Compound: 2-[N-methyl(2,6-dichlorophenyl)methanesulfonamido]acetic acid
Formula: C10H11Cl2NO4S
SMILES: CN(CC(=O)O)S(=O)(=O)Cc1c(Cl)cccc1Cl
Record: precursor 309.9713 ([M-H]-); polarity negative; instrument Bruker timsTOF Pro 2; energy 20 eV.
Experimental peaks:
- DOMINANT: 158.977 [C7H5Cl2-]
- INTERMEDIATE: 88.041 [C3H6NO2-], 222.939 [C7H5Cl2O2S-], 309.971 [C10H10Cl2NO4S-]
- MINOR: 265.981 [C9H10Cl2NO2S-]
CCS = 162.9
